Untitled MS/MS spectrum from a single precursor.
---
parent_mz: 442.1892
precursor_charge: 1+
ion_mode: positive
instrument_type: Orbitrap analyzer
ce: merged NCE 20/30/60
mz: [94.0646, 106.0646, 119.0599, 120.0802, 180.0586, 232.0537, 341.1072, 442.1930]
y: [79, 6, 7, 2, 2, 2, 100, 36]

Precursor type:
[M+H]+
What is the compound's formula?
C22H27N5O3S
Please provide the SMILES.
S(CC(=O)NCC1CCCO1)c1nnc(Cc2cccn2C)n1-c1ccc(OC)cc1
